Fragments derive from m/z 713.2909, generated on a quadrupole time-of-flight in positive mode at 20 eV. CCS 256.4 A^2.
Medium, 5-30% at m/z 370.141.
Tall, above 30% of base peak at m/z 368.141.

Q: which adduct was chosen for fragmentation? [2M+Na]+
Theoretical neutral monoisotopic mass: 345.1511
Which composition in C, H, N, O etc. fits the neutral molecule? C18H23N3O2S
